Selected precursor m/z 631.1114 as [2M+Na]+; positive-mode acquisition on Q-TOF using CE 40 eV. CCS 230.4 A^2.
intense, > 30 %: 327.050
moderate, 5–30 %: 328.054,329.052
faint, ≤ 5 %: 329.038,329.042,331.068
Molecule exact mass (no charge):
304.0606
Q: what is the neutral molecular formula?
C11H11F3N4OS
